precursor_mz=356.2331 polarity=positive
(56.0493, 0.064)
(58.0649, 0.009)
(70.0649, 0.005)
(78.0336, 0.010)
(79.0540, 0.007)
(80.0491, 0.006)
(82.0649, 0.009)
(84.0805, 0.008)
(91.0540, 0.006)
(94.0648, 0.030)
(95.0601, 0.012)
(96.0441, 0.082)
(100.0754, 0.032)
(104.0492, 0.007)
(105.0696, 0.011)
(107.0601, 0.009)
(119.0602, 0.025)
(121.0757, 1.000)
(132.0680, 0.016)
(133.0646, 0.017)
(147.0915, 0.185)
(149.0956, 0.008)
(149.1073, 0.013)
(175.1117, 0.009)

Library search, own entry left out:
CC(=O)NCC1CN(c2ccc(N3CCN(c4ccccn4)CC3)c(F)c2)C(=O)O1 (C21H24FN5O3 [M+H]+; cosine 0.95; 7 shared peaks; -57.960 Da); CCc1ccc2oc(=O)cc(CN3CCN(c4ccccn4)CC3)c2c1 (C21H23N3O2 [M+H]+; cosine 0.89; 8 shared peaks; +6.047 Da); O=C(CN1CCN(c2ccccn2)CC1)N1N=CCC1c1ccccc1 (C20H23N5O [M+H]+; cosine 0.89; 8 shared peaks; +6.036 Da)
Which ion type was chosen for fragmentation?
[M+H]+
Chemical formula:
C21H29N3O2
Functional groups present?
alcohol, tertiary amine, benzene ring, pyridine, piperazine
Canonical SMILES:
CCCc1ccc(OCC(O)CN2CCN(c3ccccn3)CC2)cc1
Instrument:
Orbitrap ID-X
Which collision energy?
NCE 60%
